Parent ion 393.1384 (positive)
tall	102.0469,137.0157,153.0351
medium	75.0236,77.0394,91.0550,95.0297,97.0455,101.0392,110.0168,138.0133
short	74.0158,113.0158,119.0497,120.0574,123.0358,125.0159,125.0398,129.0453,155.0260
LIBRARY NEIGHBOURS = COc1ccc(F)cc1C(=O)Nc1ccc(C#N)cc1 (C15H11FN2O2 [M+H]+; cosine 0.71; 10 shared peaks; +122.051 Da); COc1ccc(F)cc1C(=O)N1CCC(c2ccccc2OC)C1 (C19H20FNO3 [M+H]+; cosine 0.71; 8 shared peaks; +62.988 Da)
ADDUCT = [M+H]+
FORMULA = C20H22ClFN2O3
RDBE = 10
SMILES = COc1ccc(F)cc1C(=O)N1CCN(C(CO)c2ccc(Cl)cc2)CC1
INSTRUMENT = Bruker timsTOF Pro 2
COLLISION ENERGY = 60 eV
CCS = 192.2
